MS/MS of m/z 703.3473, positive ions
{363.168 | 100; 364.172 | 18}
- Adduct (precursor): [2M+Na]+
- Which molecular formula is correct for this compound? C20H24N2O3
- Elemental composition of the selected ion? C40H48N4NaO6+
- Annotate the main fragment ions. 363.168 C20H24N2NaO3+
- Instrument: Bruker timsTOF Pro 2
- CE: 40 eV
- Collision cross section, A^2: 246.6
